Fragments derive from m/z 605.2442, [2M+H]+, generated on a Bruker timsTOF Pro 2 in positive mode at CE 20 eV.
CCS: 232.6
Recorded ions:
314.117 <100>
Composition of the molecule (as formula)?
C15H15FN4O2
